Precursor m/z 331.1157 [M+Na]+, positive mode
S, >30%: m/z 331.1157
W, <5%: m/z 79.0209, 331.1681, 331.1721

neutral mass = 308.1260
candidate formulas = C14H20ClF3N2 (-0.8 ppm), C12H16F4N4O (+1.5 ppm), C16H20O6 (+1.6 ppm), C10H21F4N2O2P (-3.9 ppm), C11H21ClF4N2O (-4.5 ppm); 20 CHNOPSFCl formulas within 5 ppm
formula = C16H20O6
instrument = Orbitrap ID-X
collision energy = stepped or merged NCE 20/30/60
